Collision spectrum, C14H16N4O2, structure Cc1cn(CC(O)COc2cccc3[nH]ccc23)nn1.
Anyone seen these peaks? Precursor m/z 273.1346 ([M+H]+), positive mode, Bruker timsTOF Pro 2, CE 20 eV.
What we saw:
273.135  14 C14H17N4O2+
172.076  16 C11H10NO+
146.061  2 C9H8NO+
144.081  7 C10H10N+
140.082  100 C6H10N3O+
132.045  3 C8H6NO+
84.056  4 C3H6N3+
CCS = 161.7
